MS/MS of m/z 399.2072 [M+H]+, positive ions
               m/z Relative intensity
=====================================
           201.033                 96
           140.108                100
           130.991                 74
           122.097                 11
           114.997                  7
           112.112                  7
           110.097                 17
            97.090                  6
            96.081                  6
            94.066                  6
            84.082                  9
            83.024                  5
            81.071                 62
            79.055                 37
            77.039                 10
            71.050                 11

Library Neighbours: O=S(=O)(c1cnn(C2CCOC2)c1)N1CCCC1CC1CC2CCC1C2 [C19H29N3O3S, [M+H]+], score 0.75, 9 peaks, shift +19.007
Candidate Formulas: C17H28FN6O2P (+1.0 ppm), C18H30N4O4S (+2.9 ppm), C10H26F4N8O4 (-3.5 ppm), C19H33ClF2O4 (-9.1 ppm); 82 CHNOPSFCl formulas within 10 ppm
Formula: C18H30N4O4S
Fragments: 140.108 C8H14NO+; 130.991 C3H3N2O2S+; 110.097 C7H12N+; 81.071 C6H9+; 79.055 C6H7+
Smiles: CN(C)CC1COC2(CCCC2)CN1S(=O)(=O)c1cnn(C2CCOC2)c1
Instrument: Bruker timsTOF Pro 2
Collision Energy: 60 eV
Ccs: 192.9
